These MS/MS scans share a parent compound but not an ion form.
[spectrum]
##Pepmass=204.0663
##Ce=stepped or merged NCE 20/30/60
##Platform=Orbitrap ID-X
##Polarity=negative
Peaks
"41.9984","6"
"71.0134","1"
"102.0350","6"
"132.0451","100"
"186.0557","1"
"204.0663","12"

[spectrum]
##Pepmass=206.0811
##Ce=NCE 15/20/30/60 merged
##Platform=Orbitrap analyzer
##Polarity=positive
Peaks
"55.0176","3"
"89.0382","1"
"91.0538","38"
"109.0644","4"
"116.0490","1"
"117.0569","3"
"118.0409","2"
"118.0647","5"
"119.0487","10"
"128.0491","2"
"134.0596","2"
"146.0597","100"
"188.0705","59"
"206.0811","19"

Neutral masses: 205.0736 from 204.0663 as [M-H]-; 205.0738 from 206.0811 as [M+H]+.
- Which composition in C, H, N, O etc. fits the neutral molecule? C11H11NO3
- Annotated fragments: from the [M-H]- precursor, 132.0451 C8H6NO-; 102.0350 C7H4N-; 41.9984 CNO-
- Ontology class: Isoindoles and derivatives
- Deduced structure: O=C(O)CCN1Cc2ccccc2C1=O
